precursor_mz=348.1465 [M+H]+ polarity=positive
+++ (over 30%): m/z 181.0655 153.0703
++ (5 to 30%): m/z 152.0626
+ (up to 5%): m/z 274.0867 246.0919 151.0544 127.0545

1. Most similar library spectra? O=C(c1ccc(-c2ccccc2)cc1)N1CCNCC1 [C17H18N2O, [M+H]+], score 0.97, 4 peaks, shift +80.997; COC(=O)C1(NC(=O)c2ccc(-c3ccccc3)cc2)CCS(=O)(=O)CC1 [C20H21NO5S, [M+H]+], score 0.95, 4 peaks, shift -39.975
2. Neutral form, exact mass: 347.1382
3. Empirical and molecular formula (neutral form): C19H17N5O2
4. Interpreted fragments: 181.0655 C13H9O+, 153.0703 C12H9+, 152.0626 C12H8+, 151.0544 C12H7+
5. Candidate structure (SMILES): NC(=O)c1cn(C2CN(C(=O)c3ccccc3-c3ccccc3)C2)nn1
6. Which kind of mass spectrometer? Bruker timsTOF Pro 2
7. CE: stepped 20/40/60 eV
8. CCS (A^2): 184.1
